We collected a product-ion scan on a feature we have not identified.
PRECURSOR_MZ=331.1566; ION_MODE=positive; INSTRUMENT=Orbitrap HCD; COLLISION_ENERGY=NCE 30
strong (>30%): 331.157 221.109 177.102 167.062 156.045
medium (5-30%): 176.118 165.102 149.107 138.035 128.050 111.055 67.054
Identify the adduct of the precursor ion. [M+H]+. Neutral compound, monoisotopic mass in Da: 330.1492. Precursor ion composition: C17H20FN4O2+. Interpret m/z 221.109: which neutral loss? C5H6N2O. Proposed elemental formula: C17H19FN4O2. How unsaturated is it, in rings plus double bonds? 10. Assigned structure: Cc1ccc(OCC2CCN(C(=O)c3cc(C)c(F)cn3)C2)nn1.
